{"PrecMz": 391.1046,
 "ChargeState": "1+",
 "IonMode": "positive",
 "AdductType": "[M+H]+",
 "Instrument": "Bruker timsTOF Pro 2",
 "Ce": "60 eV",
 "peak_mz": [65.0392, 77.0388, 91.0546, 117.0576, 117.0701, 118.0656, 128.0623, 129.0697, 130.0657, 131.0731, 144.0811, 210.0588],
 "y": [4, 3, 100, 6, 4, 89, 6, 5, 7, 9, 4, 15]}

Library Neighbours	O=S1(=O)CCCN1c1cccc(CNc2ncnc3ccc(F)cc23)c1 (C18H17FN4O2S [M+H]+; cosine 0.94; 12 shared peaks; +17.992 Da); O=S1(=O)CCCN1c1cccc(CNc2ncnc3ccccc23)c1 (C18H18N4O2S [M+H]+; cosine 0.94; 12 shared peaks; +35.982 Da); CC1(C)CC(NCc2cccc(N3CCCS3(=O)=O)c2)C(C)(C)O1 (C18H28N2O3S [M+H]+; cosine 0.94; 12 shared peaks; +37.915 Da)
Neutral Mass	390.0962
Formula	C18H16F2N4O2S
Fragments	210.0588 C10H12NO2S+; 144.0811 C10H10N+; 129.0697 C10H9+; 118.0656 C8H8N+; 117.0701 C9H9+; 91.0546 C7H7+; 77.0388 C6H5+
Diagnostic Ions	91.0546 = benzyl/tropylium; 77.0388 = phenyl
Smiles	O=S1(=O)CCCN1c1cccc(CNc2ncnc3cc(F)c(F)cc23)c1
